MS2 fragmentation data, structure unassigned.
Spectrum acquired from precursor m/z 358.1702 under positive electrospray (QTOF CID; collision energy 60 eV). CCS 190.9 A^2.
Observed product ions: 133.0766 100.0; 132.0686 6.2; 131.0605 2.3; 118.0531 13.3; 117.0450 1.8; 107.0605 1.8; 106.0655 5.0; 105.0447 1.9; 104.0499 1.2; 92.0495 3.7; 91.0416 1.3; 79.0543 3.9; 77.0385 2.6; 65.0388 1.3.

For [M+H]+ the neutral molecule weighs 358.1702 - 1.0073 = 357.1629.
Even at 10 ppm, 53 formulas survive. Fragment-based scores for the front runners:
C18H23N5OS +1.7 ppm, 100%
C13H18F3N9 -2.2 ppm, 100%
C23H20FN3 -3.4 ppm, 100%
C14H23N5O6 -5.3 ppm, 100%
Equal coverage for C18H23N5OS and C13H18F3N9 in the MS/MS; the formula we report is C18H23N5OS (+1.7 ppm, RDBE 10).
Reading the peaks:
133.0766 C8H9N2+, loss of C10H15N3OS
132.0686 C8H8N2+, loss of C10H16N3OS
118.0531 C7H6N2+, loss of C11H18N3OS
106.0655 C7H8N+, loss of C11H16N4OS
79.0543 C6H7+, loss of C12H17N5OS
Here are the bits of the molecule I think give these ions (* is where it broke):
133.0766 *Cc1cc(C#N)n(C)c1C
132.0686 *Cc1cc(C#N)n(C)c1C
118.0531 *c1cc(C#N)n(C)c1C
106.0655 *Cc1cc(*)n(C)c1C
The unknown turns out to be N-{1-[(5-cyano-1,2-dimethyl-1H-pyrrol-3-yl)methyl]-3-(4-methyl-1,3-thiazol-2-yl)pyrrolidin-3-yl}acetamide; its formula is C18H23N5OS and its SMILES is CC(=O)NC1(c2nc(C)cs2)CCN(Cc2cc(C#N)n(C)c2C)C1.
